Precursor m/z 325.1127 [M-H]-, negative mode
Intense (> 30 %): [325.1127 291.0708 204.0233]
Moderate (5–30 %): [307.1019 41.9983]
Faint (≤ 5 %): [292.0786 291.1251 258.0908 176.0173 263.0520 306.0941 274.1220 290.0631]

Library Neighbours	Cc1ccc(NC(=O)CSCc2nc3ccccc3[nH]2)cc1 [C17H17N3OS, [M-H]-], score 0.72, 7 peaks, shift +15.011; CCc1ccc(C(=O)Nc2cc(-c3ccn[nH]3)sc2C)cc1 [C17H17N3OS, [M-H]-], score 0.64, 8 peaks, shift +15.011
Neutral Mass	326.1201
Formula	C17H18N4OS
Fragments	307.1019 C17H15N4S-, 292.0786 C16H12N4S-, 291.0708 C16H11N4S-, 204.0233 C9H6N3OS-, 41.9983 CNO-
Diagnostic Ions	41.9983 = cyanate
Groups	amide; aniline nitrogen; benzene ring; thiophene; pyrazole
Smiles	Cc1sc(-c2ccn[nH]2)cc1NC(=O)c1cccc(N(C)C)c1
Name	3-(DIMETHYLAMINO)-N-[2-METHYL-5-(1H-PYRAZOL-5-YL)THIOPHEN-3-YL]BENZAMIDE
Instrument	Orbitrap ID-X, MSn scans merged into one pseudo-MS2
Collision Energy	stepped or merged NCE 20/40/45/60
